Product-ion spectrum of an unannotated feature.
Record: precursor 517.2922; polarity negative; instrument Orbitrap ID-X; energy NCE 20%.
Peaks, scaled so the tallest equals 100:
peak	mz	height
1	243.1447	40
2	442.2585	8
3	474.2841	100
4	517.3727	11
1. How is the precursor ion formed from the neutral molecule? [M-H]-
2. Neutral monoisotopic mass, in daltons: 518.2992
3. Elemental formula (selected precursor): C28H41N2O7-
4. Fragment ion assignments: 474.2841 C27H40NO6-, 442.2585 C26H36NO5-
5. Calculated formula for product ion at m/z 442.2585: C26H36NO5-
6. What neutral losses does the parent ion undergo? CHNO (isocyanic acid) to 474.2841
7. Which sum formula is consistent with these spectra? C28H42N2O7
8. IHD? 9
9. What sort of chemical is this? Macrolactams
10. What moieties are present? lactam; phenol; alcohol; methoxy; carbamate; benzene ring
11. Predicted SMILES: COC1CCC=C(C)C(=O)Nc2cc(O)cc(c2)CC(C)CC(OC)C(O)C(C)C=C(C)C1OC(N)=O
